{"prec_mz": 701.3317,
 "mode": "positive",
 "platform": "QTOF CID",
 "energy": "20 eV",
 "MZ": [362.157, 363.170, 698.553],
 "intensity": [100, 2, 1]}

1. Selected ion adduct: [2M+Na]+
2. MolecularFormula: C18H21N5O2
3. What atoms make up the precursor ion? C36H42N10NaO4+
